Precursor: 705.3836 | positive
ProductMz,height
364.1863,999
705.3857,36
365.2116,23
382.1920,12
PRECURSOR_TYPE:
[2M+Na]+
Formula:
C17H23N7O
Instrument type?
Bruker timsTOF Pro 2
Energy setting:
20 eV
CCS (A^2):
281.8
